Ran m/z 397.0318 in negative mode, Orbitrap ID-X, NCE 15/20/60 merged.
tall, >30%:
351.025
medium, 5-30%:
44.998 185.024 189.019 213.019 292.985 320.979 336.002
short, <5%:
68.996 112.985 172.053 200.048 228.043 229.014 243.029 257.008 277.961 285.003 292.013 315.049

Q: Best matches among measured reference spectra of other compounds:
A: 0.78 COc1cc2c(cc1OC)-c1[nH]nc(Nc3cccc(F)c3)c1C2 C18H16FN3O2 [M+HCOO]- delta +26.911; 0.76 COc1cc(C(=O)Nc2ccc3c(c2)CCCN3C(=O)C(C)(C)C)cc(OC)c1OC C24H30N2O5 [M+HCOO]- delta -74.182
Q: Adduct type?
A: [M+HCOO]-
Q: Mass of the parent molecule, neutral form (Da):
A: 352.0350
Q: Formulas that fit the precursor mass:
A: C18H6F6O (+3.7 ppm), C16H13ClO7 (-3.9 ppm), C10H17Cl2F2N2O3P (+4.0 ppm); 75 CHNOPSFCl formulas within 5 ppm
Q: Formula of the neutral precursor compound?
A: C16H13ClO7
Q: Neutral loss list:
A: CH2O2 (formic acid from the adduct) to 351.025
Q: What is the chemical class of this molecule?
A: Phenylpropanoids and polyketides > Isocoumarins and derivatives
Q: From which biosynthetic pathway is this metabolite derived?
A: Shikimates and Phenylpropanoids / Coumarins
Q: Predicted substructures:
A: ketone; phenol; alcohol; methoxy; benzene ring
Q: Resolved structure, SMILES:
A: COC1=C(Cl)C(C)(O)c2c(oc(=O)c3c(O)cc(OC)cc23)C1=O
Q: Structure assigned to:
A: (1R)-2-chloro-1,7-dihydroxy-3,9-dimethoxy-1-methylbenzo[c]chromene-4,6-dione
Q: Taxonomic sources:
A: Rhizopycnis vagum
